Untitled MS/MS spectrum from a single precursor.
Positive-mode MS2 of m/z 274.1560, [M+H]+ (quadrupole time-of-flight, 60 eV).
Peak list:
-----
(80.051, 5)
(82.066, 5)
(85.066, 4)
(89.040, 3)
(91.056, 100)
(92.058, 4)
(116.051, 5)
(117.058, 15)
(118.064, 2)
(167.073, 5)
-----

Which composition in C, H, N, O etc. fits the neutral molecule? C15H19N3O2. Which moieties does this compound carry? methoxy; secondary amine; benzene ring; piperidine. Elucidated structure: COC1(c2nc(Cc3ccccc3)no2)CCNCC1.
